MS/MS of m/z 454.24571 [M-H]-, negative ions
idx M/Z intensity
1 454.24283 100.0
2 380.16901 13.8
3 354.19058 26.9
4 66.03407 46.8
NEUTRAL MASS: 455.2533
CANDIDATE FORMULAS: C16H34F5N5O4 (-0.2 ppm), C24H33N5O4 (-0.6 ppm), C21H34FN5O5 (-3.1 ppm), C14H34ClF4N9O (+4.1 ppm); 43 CHNOPSFCl formulas within 5 ppm
FORMULA: C24H33N5O4
PRECURSOR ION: C24H32N5O4-
SMILES: Cc1cc(N2CCN(C3CC(C(=O)O)N(C(=O)OC(C)(C)C)C3)CC2)n(-c2ccccc2)n1
INSTRUMENT: Orbitrap ID-X
COLLISION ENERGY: NCE 20
